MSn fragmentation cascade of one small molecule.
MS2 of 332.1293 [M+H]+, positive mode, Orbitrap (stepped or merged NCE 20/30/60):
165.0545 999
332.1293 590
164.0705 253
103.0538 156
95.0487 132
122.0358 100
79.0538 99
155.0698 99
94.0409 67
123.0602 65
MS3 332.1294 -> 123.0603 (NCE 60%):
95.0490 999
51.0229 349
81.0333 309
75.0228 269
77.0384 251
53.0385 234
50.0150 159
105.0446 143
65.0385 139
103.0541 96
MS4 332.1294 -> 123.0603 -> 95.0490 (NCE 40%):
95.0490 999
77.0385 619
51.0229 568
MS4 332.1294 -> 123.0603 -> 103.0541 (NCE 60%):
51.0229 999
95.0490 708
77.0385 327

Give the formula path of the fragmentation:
C18H19FNO4+ -(C10H11NO4)-> C8H8F+ -(FH)-> C8H7+
- Identify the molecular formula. C18H18FNO4
- Structure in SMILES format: COc1ccc(C(=O)NC2(c3ccccc3F)COC2)cc1OC
